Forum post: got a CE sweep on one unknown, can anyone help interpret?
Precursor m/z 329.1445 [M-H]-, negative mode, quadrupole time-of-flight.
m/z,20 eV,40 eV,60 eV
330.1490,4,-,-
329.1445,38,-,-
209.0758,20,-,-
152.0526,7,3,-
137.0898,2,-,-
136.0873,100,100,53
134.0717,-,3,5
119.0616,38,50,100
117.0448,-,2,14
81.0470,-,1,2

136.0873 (C7H10N3-) is most intense at low collision energy but is overtaken by 119.0616 (C7H7N2-) at high collision energy.
Formula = C17H22N4OS
Smiles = CSc1ccccc1C(C)NC(=O)NC1CCCc2cn[nH]c21
